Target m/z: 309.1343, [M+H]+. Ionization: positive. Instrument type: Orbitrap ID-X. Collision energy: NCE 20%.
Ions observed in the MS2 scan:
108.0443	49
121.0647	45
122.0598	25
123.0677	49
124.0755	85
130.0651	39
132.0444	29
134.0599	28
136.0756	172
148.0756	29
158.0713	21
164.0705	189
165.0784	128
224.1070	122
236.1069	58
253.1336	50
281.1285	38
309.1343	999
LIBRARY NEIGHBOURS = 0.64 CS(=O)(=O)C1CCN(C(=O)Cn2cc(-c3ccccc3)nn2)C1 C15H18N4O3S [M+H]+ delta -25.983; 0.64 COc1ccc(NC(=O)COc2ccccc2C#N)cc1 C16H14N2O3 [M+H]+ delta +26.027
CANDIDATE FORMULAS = C9H17F5N4O2 (-0.5 ppm), C17H16N4O2 (-1.0 ppm), C10H21F4N2O2P (-2.1 ppm), C11H21ClF4N2O (-2.7 ppm), C12H16F4N4O (+3.2 ppm); 20 CHNOPSFCl formulas within 5 ppm
FORMULA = C17H16N4O2
FRAGMENTS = 165.0784 C9H11NO2+; 164.0705 C9H10NO2+; 136.0756 C8H10NO+
SMILES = COc1ccccc1NC(=O)Cn1cc(-c2ccccc2)nn1
